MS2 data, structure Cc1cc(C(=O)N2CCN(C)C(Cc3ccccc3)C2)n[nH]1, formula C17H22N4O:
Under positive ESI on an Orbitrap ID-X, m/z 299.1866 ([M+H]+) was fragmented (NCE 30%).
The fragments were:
109.040(6)
117.070(5)
152.082(8)
166.098(100)
256.145(7)
268.144(4)
299.187(10)
